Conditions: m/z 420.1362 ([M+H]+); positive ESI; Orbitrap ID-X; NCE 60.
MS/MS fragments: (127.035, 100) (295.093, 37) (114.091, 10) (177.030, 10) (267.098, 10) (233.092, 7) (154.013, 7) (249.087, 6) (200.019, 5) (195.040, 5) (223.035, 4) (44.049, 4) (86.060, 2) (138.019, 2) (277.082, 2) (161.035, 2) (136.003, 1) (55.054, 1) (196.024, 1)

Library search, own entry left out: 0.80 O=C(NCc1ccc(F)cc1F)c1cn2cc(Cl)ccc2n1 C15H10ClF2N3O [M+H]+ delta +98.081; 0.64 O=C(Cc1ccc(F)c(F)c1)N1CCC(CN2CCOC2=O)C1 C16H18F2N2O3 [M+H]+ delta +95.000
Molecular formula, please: C20H19F2N3O5
Molecule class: Pyridines and derivatives / Pyridinecarboxylic acids and derivatives
Assigned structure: C12Cn3cc(C(=O)NCc4ccc(F)cc4F)c(=O)c(O)c3C(=O)N1C(C)CCO2
Can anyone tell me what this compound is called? Dolutegravir
